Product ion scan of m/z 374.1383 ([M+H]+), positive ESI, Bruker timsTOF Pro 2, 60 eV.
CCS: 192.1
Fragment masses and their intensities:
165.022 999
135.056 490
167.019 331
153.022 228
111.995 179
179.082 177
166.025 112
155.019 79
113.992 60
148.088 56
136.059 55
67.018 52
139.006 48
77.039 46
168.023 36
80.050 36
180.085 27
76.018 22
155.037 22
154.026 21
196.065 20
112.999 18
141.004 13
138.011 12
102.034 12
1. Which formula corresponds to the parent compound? C18H20ClN5O2
2. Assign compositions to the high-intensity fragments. 165.022 C8H6ClN2+, 153.022 C7H6ClN2+, 135.056 C7H7N2O+
3. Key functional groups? amide, pyridine, imidazole, pyrazole, aryl chloride
4. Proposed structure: CC1Cc2c(C(=O)N(C)Cc3cnc4ccc(Cl)cn34)n[nH]c2C(C)O1
